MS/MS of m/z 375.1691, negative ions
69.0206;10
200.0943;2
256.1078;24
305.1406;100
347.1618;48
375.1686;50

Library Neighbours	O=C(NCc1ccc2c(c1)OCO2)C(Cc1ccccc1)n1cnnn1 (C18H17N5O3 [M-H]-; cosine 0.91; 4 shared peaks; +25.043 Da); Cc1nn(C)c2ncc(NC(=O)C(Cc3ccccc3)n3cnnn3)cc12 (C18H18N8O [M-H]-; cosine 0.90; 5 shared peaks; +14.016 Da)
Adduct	[M-H]-
Neutral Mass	376.1760
Candidate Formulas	C16H29N2O6P (+0.1 ppm), C19H20N8O (+1.0 ppm), C18H30ClFN2OS (+3.3 ppm), C19H28F3O2P (-4.1 ppm); 79 CHNOPSFCl formulas within 10 ppm
Formula	C19H20N8O
Precursor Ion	C19H19N8O-
Smiles	CC(C)n1ncc2cc(NC(=O)C(Cc3ccccc3)n3cnnn3)cnc21
Instrument	Bruker timsTOF Pro 2
Collision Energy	20 eV
Ccs	195.6
